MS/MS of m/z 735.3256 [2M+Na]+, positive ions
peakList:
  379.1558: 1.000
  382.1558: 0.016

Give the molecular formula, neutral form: C19H24N4OS
Instrument: Bruker timsTOF Pro 2
Energy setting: 40 eV
Collision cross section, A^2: 265.5
